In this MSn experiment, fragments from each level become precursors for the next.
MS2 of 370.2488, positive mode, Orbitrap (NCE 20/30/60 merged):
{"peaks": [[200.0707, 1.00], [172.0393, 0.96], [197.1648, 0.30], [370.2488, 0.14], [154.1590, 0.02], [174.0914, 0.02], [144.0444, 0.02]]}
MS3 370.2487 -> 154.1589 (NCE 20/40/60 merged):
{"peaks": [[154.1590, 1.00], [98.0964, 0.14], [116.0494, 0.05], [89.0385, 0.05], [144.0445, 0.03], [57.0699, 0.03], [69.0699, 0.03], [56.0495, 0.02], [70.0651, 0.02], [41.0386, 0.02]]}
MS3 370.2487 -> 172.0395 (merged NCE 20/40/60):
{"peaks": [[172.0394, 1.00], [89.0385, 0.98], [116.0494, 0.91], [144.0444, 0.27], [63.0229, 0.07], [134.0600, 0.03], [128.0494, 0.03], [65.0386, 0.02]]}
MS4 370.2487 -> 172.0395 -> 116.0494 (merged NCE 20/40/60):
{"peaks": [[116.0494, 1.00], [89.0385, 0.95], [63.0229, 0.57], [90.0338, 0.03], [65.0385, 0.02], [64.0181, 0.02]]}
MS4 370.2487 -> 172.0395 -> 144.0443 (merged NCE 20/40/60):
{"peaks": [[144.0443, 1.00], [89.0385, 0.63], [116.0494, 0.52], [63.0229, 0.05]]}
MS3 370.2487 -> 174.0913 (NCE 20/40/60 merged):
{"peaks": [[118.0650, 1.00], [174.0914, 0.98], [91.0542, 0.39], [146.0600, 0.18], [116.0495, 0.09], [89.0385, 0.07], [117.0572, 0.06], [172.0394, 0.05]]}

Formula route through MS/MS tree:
C22H32N3O2+ -(C12H12N2O2)-> C10H20N+
C22H32N3O2+ -(C12H26N2)-> C10H6NO2+ -(C2O2)-> C8H6N+
C22H32N3O2+ -(C12H26N2)-> C10H6NO2+ -(CO)-> C9H6NO+
C22H32N3O2+ -(C11H20N2O)-> C11H12NO+
Ion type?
[M+H]+
Formula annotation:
C22H31N3O2
Chemotaxonomic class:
Indolecarboxylic acids and derivatives
Annotated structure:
CCCCN1CCC(CNC(=O)c2c3n(c4ccccc24)CCCO3)CC1
Annotated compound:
Piboserod
